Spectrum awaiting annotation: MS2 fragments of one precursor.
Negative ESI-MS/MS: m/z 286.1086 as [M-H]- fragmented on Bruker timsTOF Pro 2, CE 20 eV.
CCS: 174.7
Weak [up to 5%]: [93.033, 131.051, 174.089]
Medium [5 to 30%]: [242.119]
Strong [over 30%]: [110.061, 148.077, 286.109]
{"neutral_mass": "287.1158", "precursor_ion": "C16H16NO4-", "fragments": "242.119 C15H16NO2-; 148.077 C9H10NO-; 110.061 C6H8NO-", "neutral_losses": "CO2 (carbon dioxide) to 242.119", "formula": "C16H17NO4", "rdbe": "9", "groups": "carboxylic acid, amide, benzene ring, furan", "smiles": "CC(NC(=O)CCc1ccc(C(=O)O)cc1)c1ccco1"}
